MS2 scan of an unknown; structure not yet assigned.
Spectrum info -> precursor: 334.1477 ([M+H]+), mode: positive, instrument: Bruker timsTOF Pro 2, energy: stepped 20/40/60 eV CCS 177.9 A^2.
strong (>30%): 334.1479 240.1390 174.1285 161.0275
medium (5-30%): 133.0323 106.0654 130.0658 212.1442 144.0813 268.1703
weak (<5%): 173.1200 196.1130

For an [M+H]+ ion, the uncharged species has mass 334.1477 - 1.0073 = 333.1404 Da.
Formula: C18H23NO3S, +1.7 ppm, RDBE 8 (one of 48 candidates at 10 ppm).
Fragments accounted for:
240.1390 C16H18NO+, loss of C2H6O2S
174.1285 C12H16N+, loss of C6H8O3S
161.0275 C6H9O3S+, loss of C12H15N
133.0323 C5H9O2S+, loss of C13H15NO
106.0654 C7H8N+, loss of C11H16O3S
Answer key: 3-(2-{1',2'-dihydrospiro[cyclopentane-1,3'-indol]-1'-yl}-2-oxoethyl)-1lambda6-thiolane-1,1-dione (C18H23NO3S); SMILES O=C(CC1CCS(=O)(=O)C1)N1CC2(CCCC2)c2ccccc21
